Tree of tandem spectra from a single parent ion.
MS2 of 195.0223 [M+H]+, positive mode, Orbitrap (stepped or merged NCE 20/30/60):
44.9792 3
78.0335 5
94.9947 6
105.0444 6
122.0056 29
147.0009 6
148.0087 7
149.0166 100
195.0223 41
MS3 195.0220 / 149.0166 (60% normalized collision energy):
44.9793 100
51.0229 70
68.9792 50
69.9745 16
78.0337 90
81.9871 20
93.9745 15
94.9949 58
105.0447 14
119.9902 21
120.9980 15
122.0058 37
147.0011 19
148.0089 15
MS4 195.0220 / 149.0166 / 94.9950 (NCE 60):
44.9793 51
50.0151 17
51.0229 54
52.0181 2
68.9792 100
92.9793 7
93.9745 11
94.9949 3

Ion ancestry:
C8H7N2O2S+, minus CH2O2 gives C7H5N2S+, minus C2H2N2 gives C5H3S+
Q: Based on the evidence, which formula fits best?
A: C8H6N2O2S
Q: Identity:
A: 7-methylthieno[3,2-d]pyrimidine-4-carboxylic acid
Q: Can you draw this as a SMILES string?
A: Cc1csc2c(C(=O)O)ncnc12
